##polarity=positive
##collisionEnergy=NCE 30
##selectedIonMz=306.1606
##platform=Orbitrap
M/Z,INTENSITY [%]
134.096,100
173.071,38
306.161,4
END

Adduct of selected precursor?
[M+H]+
Calculate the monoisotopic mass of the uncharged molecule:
305.1528
What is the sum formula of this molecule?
C19H19N3O
Identify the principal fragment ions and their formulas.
173.071 C10H9N2O+, 134.096 C9H12N+
Equivalents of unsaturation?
12
SMILES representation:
Cc1cccc(N2CC(c3nc4ccccc4[nH]3)CC2=O)c1C
